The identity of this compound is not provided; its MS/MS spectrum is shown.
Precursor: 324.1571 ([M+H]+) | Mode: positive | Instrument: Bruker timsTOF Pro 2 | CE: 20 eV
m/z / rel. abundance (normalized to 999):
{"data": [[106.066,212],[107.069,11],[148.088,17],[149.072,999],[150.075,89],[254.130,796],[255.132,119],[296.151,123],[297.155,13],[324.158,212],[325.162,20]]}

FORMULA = C16H17N7O
SMILES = c1cc(Cc2nnn[nH]2)ccc1NC(=O)c1[nH]nc2c1CCCC2
NAME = N-{4-[(1H-1,2,3,4-tetrazol-5-yl)methyl]phenyl}-4,5,6,7-tetrahydro-2H-indazole-3-carboxamide
